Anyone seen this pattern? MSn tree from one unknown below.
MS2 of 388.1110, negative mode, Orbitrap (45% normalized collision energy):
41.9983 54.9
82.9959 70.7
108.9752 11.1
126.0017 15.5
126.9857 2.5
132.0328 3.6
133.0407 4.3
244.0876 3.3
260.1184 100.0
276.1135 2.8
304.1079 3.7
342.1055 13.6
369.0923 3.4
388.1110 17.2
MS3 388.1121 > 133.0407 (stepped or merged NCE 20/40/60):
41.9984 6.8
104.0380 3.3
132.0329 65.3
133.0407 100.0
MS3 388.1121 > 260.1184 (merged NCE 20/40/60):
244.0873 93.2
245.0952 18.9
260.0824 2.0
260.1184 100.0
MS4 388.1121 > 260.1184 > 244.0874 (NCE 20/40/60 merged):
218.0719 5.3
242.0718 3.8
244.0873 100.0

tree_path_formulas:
C22H18N3O2S- -(C5H4O2S)-> C17H14N3- -(CH4)-> C16H10N3-
Which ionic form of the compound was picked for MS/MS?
[M-H]-
What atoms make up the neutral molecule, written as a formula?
C22H19N3O2S
Enter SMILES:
CC(C)c1ccc(NC(=O)c2cccs2)c(-c2nc3ccccc3[nH]c2=O)c1
